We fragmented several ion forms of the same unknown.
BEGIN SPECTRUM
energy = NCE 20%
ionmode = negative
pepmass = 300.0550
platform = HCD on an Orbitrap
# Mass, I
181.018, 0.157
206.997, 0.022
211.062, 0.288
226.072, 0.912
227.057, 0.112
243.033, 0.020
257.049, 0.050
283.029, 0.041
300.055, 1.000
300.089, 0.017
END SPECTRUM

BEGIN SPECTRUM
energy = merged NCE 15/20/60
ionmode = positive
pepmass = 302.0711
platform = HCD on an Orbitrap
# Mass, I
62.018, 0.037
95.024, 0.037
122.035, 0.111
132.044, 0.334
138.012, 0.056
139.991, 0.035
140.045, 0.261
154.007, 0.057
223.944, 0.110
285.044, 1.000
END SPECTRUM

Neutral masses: 301.0623 from 300.0550 as [M-H]-, 301.0638 from 302.0711 as [M+H]+.
Q: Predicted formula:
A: C13H11N5O2S
Q: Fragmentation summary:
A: from the [M-H]- precursor, 283.029 C13H7N4O2S-, 257.049 C12H9N4OS-, 211.062 C11H7N4O-, 181.018 C6H5N4OS-
Q: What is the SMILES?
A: NC(=O)CSc1nc2[nH]ncc2c(=O)n1-c1ccccc1
